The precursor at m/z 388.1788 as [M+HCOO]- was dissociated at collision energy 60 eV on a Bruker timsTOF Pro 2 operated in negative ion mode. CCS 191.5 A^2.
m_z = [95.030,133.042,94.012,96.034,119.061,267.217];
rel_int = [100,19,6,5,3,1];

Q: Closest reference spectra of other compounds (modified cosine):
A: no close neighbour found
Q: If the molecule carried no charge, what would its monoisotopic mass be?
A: 343.1808
Q: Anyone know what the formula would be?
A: C18H22FN5O
Q: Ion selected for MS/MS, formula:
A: C19H23FN5O3-
Q: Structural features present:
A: urea, benzene ring, piperidine, aryl fluoride
Q: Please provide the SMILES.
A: Cn1cnnc1C1CCN(C(=O)NC2CCc3c(F)cccc32)CC1
